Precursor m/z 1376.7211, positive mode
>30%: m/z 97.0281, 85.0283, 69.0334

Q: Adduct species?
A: [M+NH4]+
Q: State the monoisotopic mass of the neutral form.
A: 1358.6871
Q: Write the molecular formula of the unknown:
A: C67H106O28
Q: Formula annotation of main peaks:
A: 97.0281 C5H5O2+, 85.0283 C4H5O2+, 69.0334 C4H5O+
Q: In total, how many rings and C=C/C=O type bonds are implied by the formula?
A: 15
Q: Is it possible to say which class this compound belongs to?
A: Terpene glycosides
Q: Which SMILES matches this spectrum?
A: C=CC(C)(O)CCC=C(C)C(=O)OC1CC2(C(=O)O)CCC3(C)C(=CCC4C5(C)CCC(OC6OC(COC7OCC(O)C(O)C7O)C(O)C(OC7OCC(O)C(O)C7O)C6OC6OC(CO)C(O)C(O)C6OC6OCC(O)C(O)C6O)C(C)(C)C5CCC43C)C2CC1(C)C
Q: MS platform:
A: Orbitrap ID-X
Q: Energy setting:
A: 60% (normalized)
